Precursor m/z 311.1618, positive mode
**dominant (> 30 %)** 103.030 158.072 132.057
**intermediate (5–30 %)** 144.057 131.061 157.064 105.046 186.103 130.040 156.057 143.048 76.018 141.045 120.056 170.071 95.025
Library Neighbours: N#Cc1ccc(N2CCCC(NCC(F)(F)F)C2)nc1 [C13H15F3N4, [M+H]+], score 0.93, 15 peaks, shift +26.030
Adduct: [M+H]+
Neutral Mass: 310.1542
Candidate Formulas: C16H18N6O (+1.0 ppm), C8H19F5N6O (+1.5 ppm), C12H23FN2O6 (+1.6 ppm), C10H20F2N6O3 (-6.4 ppm), C11H24FN4O3P (-8.0 ppm); 31 CHNOPSFCl formulas within 10 ppm
Formula: C16H18N6O
Groups: amide; nitrile; pyridine; piperidine; pyrazole
Smiles: CNC(=O)c1ccn(C2CCCN(c3ccc(C#N)cn3)C2)n1
Name: 1-[1-(5-cyanopyridin-2-yl)piperidin-3-yl]-N-methyl-1H-pyrazole-3-carboxamide
Instrument: Bruker timsTOF Pro 2
Collision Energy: 60 eV
Ccs: 172.3
